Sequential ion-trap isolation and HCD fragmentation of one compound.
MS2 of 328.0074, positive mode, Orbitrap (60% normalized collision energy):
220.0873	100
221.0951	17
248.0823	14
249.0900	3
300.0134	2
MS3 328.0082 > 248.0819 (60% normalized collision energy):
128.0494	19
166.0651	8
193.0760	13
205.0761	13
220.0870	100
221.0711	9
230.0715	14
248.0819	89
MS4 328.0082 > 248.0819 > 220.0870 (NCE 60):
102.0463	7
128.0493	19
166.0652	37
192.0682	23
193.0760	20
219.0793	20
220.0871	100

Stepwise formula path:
C15H11BrN3O+ -(BrH)-> C15H10N3O+ -(CO)-> C14H10N3+
Question: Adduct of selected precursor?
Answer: [M+H]+
Question: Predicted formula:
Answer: C15H10BrN3O
Question: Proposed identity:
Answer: 1-Azakenpaullone
Question: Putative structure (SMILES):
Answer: O=C1Cc2c([nH]c3ccc(Br)cc23)-c2ncccc2N1
